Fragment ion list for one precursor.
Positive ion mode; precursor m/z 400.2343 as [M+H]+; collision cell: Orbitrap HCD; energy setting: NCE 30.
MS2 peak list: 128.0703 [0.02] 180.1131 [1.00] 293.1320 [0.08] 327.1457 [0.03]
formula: C21H29N5O3
smiles: Cc1noc(C2CCN(CC(=O)Nc3ccccc3C(=O)NCC(C)C)CC2)n1
